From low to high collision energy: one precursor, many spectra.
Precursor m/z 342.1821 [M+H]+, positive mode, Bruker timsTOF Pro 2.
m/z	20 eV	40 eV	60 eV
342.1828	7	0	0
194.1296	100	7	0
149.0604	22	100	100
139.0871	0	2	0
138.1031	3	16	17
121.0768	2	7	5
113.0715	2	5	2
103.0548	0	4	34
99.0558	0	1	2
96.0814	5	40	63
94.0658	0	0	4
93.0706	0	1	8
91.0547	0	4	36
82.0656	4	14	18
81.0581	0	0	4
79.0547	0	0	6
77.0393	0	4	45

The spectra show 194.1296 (C10H16N3O+) as the strongest signal at low energy, with 149.0604 (C9H9O2+) taking its place at high energy.
For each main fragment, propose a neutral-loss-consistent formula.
194.1296 C10H16N3O+, 149.0604 C9H9O2+, 138.1031 C7H12N3+, 103.0548 C8H7+, 96.0814 C6H10N+, 91.0547 C7H7+, 77.0393 C6H5+
What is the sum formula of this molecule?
C19H23N3O3
Best-matching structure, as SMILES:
CCc1nnc(C23CCC2CCN3C(=O)c2cccc(CC)c2O)o1
